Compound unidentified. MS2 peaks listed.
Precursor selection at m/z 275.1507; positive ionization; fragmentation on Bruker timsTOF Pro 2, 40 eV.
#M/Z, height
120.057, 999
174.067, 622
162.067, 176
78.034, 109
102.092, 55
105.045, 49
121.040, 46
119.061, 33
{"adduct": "[M+H]+", "formula": "C14H18N4O2", "groups": "amide, pyridine", "smiles": "CC(C)(C)C(=O)NCCc1nc(-c2ccccn2)no1", "name": "2,2-dimethyl-N-{2-[3-(pyridin-2-yl)-1,2,4-oxadiazol-5-yl]ethyl}propanamide"}
